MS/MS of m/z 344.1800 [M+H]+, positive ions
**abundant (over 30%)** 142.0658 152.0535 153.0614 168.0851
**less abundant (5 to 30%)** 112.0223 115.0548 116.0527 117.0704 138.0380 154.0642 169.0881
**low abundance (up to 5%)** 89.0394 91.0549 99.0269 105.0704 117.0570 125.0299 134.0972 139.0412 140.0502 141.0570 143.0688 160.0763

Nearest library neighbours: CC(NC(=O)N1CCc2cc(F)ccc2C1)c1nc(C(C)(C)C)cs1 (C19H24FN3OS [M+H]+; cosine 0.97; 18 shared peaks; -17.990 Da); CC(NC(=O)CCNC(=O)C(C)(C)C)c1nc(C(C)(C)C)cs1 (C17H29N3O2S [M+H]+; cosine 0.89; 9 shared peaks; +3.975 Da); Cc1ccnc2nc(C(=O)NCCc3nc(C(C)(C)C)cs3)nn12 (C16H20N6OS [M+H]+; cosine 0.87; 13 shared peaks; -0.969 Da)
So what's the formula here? C19H25N3OS
Putative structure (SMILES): CC(NC(=O)N1CCc2ccccc2C1)c1nc(C(C)(C)C)cs1
MS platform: Bruker timsTOF Pro 2
Which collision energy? 60 eV
CCS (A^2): 186.6
